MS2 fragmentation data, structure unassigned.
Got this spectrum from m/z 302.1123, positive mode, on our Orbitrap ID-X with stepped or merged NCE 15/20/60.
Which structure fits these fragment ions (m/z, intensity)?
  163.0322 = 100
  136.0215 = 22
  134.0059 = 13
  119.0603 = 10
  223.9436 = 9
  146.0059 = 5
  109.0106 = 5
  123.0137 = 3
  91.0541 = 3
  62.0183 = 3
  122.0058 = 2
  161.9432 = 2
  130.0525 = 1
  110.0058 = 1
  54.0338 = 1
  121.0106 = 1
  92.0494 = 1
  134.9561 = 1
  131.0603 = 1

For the [M+H]+ case the neutral comes to 302.1123 - 1.0073 = 301.1050 Da.
Accurate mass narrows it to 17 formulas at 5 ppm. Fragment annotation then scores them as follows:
C10H15F4N3O3 +0.2 ppm, 65%
C16H16FN3S +0.4 ppm, 94%
C15H18ClF2NO +1.7 ppm, 57%
C12H19ClF3NO2 -2.1 ppm, 55%
C13H17F2N3OS -3.4 ppm, 94%
Rather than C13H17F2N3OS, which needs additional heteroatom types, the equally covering C16H16FN3S is selected (+0.4 ppm, RDBE 10).
Which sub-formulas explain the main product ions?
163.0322 C8H7N2S+, loss of C8H10FN
146.0059 C8H4NS+, loss of C8H13FN2
134.0059 C7H4NS+, loss of C9H13FN2
Which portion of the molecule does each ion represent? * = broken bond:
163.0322 *Cc1cn[nH]c1-c1cccs1
Best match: Fc1ccc(CCNCc2cn[nH]c2-c2cccs2)cc1 [C16H16FN3S]
Heads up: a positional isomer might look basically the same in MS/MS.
